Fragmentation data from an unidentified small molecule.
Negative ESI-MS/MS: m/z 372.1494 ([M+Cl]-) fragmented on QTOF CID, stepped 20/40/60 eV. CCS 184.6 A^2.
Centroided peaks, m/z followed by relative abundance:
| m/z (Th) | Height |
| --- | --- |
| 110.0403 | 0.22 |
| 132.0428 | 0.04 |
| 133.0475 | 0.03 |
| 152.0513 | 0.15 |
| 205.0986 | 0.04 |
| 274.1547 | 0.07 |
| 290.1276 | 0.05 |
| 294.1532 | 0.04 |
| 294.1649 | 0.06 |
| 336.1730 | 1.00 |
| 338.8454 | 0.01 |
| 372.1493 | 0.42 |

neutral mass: 337.1802
fragments: 336.1730 C17H23FN3O3-, 152.0513 C8H7FNO-, 110.0403 C6H5FN-
formula: C17H24FN3O3
smiles: CCC(CO)N1CCN(C(=O)c2cc(NC(C)=O)ccc2F)CC1
